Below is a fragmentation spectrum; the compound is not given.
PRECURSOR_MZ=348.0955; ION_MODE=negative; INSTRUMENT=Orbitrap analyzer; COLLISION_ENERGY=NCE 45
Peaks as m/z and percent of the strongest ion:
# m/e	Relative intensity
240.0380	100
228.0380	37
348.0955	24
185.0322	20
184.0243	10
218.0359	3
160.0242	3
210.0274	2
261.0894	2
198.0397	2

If [M-H]- is correct, the neutral compound is 348.0955 + 1.0073 = 349.1028 Da.
Elemental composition C17H14F3N3O2 (-3.0 ppm, RDBE 11), picked from 44 formulas within 5 ppm.
Reading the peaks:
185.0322 C8H4F3N2-, loss of C9H9NO2
184.0243 C8H3F3N2-, loss of C9H10NO2
These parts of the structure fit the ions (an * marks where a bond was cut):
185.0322 *c1ccc2nc(C(F)(F)F)[nH]c2c1
184.0243 *c1ccc2nc(C(F)(F)F)[nH]c2c1
Formula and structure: C17H14F3N3O2; O=C(NCCc1ccc(O)cc1)c1ccc2nc(C(F)(F)F)[nH]c2c1
